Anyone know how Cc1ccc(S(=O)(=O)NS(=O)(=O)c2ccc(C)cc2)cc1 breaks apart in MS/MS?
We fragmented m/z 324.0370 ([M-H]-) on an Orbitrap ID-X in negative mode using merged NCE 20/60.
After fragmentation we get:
major (>30%)	105.0579 324.0370
moderate (5-30%)	61.9701 107.0498 170.0275
minor (<5%)	63.9620 106.0658 169.0199
